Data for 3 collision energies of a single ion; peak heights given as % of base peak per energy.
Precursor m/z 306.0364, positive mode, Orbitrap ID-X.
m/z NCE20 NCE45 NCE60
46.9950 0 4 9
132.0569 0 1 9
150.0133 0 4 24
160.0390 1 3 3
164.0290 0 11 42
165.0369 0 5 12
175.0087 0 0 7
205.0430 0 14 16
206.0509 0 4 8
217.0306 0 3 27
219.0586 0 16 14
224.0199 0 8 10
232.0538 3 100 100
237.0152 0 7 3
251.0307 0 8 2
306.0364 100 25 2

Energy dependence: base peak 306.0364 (C13H12N3O2S2+) at low CE -> 232.0538 (C11H10N3OS+) at high CE.
Question: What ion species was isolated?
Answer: [M+H]+
Question: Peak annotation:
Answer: 232.0538 C11H10N3OS+; 219.0586 C11H11N2OS+; 205.0430 C10H9N2OS+
Question: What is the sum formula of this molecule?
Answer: C13H11N3O2S2
Question: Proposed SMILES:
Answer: COc1ccc(-c2csc(N3C(=O)CNC3=S)n2)cc1
Question: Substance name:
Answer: 3-[4-(4-methoxyphenyl)-1,3-thiazol-2-yl]-2-thioxoimidazolidin-4-one
